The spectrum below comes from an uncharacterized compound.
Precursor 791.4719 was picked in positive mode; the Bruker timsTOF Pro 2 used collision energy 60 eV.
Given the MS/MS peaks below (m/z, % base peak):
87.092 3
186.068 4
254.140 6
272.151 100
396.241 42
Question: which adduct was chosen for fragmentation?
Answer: [2M+H]+
Question: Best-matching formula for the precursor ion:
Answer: C44H59N10O4+
Question: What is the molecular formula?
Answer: C22H29N5O2
Question: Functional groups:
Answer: amide; benzene ring; piperazine
Question: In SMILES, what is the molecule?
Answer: Cc1ccc(-n2cnnc2)c(C(=O)N2CCN(C(=O)CCC3CCCC3)CC2)c1
Question: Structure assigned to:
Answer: 3-cyclopentyl-1-{4-[5-methyl-2-(4H-1,2,4-triazol-4-yl)benzoyl]piperazin-1-yl}propan-1-one
